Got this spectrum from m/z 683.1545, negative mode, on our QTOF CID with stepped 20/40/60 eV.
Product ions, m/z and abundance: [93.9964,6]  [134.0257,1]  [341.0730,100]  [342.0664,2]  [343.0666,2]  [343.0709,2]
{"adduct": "[2M-H]-", "neutral_mass": "342.0805", "formula": "C15H19ClN2O3S", "fragments": "341.0730 C15H18ClN2O3S-; 93.9964 CH4NO2S-", "smiles": "CS(=O)(=O)NC1CCN(C(=O)C2CC2c2ccc(Cl)cc2)C1", "name": "N-{1-[2-(4-chlorophenyl)cyclopropanecarbonyl]pyrrolidin-3-yl}methanesulfonamide"}
